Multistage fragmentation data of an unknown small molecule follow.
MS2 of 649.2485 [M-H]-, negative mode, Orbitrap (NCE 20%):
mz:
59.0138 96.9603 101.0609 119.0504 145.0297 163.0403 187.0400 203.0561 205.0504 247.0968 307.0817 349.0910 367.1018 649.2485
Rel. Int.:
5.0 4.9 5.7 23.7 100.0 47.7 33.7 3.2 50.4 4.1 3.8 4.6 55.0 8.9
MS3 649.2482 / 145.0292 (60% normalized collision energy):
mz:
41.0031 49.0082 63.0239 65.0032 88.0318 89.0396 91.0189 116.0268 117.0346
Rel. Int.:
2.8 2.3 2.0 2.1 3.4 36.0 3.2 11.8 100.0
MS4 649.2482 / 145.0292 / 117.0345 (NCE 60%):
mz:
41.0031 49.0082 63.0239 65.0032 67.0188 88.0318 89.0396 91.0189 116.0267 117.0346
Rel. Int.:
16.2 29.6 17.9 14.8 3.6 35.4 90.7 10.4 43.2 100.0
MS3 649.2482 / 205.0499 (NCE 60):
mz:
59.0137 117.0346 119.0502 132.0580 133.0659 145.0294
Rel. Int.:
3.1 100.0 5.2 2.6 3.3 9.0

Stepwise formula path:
C32H41O14-, minus C23H36O12 gives C9H5O2-, minus CO gives C8H5O-
C32H41O14-, minus C21H32O10 gives C11H9O4-
formula	C32H42O14
smiles	CC(=O)OCC1(O)CCC2C(COC3OC(CO)C(O)C(O)C3OC(=O)C=Cc3ccc(O)cc3)=COC(OC(=O)CC(C)C)C21
